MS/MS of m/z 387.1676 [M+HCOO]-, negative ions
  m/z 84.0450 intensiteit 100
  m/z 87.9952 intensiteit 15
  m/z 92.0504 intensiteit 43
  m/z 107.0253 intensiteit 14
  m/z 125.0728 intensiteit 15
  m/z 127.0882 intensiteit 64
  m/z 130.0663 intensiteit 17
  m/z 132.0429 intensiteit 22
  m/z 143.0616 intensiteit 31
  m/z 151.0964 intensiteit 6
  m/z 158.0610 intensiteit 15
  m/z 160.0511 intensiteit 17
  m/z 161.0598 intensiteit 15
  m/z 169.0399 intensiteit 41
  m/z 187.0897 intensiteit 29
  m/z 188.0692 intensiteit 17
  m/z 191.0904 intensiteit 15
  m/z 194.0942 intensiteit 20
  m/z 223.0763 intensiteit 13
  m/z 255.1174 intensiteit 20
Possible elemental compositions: C18H22N4O3 (+0.6 ppm), C12H23N8O2P (+3.6 ppm), C15H32Cl2N2S (+9.0 ppm); 49 CHNOPSFCl formulas within 10 ppm
Provide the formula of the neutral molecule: C18H22N4O3
Fragmentation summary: 255.1174 C15H15N2O2-; 194.0942 C9H12N3O2-; 187.0897 C11H11N2O-; 169.0399 C10H5N2O-; 143.0616 C9H7N2-; 127.0882 C6H11N2O-; 92.0504 C6H6N-; 84.0450 C4H6NO-
Which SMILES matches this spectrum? COCc1c(C(=O)N2CC(C)C(C(N)=O)C2)cnn1-c1ccccc1
Compound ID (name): (3S,4S)-1-[5-(methoxymethyl)-1-phenyl-1H-pyrazole-4-carbonyl]-4-methylpyrrolidine-3-carboxamide
Which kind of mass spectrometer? Bruker timsTOF Pro 2
Which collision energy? 60 eV
Collision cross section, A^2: 191.7
